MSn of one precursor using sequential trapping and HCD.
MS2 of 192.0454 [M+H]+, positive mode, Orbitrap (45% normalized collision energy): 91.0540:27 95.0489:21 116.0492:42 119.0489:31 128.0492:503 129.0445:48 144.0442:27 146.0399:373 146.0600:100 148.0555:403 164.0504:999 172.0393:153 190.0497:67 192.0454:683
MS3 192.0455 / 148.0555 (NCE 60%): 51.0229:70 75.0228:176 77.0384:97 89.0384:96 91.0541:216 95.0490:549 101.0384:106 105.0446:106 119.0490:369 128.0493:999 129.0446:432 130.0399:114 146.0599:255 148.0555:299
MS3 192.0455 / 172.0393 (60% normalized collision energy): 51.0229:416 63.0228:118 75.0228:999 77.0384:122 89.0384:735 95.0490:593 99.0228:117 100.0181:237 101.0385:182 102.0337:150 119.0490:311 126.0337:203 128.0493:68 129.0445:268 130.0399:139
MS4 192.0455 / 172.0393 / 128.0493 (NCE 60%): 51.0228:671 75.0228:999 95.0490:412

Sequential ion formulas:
C10H7FNO2+, minus CO2 gives C9H7FN+
C10H7FNO2+, minus FH gives C10H6NO2+, minus CO2 gives C9H6N+
{"formula": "C10H6FNO2", "smiles": "c1(F)cccc2cc(C(=O)O)cnc12", "name": "8-Fluoroquinoline-3-carboxylic acid"}
